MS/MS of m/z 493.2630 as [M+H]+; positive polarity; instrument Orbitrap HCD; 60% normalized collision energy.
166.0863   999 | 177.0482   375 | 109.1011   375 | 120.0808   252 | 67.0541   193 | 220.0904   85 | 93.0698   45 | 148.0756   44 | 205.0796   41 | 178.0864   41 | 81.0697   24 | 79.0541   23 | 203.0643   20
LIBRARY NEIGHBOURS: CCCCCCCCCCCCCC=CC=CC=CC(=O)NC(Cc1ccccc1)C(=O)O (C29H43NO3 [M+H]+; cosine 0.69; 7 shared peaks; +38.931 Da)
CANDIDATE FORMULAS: C28H36N4O2S (-0.4 ppm), C18H41ClN4O9 (-1.0 ppm), C19H42ClFN4O5S (+1.8 ppm), C25H42F2O3S2 (+2.8 ppm); 100 CHNOPSFCl formulas within 5 ppm
FORMULA: C28H36N4O2S
CLASS: Piperazines
SMILES: c1(N2CCN(CC3CCCCC3CN3C(=O)C4C5CCC(C5)C4C3=O)CC2)nsc2ccccc12
NAME: Lurasidone
